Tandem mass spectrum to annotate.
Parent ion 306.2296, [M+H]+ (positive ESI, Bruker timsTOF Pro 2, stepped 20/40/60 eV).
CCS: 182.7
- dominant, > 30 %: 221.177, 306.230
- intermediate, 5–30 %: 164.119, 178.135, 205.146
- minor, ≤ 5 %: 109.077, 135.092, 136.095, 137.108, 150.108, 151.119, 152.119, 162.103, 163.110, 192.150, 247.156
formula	C16H27N5O
smiles	C(C)(C)NC(=O)N1CCN(c2cc(C)nc(C(C)C)n2)CC1
